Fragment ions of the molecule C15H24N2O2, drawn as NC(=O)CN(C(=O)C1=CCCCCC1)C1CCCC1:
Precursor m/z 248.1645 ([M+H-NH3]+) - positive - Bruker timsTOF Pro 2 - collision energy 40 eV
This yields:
95.086 100 C7H11+
123.081 38 C8H11O+
67.054 23 C5H7+
93.070 12 C7H9+
69.070 2 C5H9+
Collision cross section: 159.1
